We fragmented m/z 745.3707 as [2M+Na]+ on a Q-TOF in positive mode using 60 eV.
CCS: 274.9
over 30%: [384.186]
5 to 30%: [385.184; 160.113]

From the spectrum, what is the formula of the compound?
C21H23N5O
Which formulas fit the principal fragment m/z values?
160.113 C11H14N+
Structure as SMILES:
CN(C(=O)c1cccnc1-n1cccn1)C1CCCN(c2ccccc2)C1
